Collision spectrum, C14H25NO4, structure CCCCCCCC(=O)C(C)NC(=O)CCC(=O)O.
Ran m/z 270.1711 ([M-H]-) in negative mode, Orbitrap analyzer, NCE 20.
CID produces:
strong (>30%): 98.025 252.159 270.170
medium (5-30%): 99.009 126.056 170.155 208.170 226.181 234.149
